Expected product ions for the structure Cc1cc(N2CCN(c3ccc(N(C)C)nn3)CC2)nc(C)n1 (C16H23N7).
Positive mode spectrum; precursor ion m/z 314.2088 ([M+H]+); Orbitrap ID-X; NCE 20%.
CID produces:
150.1023[14] = C8H12N3+ | 165.1133[10] = C8H13N4+ | 179.1177[4] | 191.1288[7] = C10H15N4+ | 314.2083[100] = C16H24N7+
